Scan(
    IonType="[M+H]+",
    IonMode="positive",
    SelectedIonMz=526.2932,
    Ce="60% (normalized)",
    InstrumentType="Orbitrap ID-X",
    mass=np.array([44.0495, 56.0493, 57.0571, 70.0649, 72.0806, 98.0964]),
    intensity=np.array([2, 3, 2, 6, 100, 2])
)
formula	C30H35N7O2
groups	amide, methoxy, tertiary amine, aniline nitrogen, benzene ring, indole, pyrimidine
smiles	C=CC(=O)Nc1cc(Nc2nccc(-c3cn(C4CC4)c4ccccc34)n2)c(OC)cc1N(C)CCN(C)C
name	Almonertinib
